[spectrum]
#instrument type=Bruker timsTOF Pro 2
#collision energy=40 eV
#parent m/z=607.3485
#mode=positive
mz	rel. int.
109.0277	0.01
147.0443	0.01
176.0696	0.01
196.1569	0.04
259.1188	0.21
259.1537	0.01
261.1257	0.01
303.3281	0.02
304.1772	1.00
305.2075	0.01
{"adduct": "[2M+H]+", "formula": "C15H21N5O2", "smiles": "Cc1nnc2n1CC(CN(C)C)N(C(=O)Cc1ccoc1)C2"}
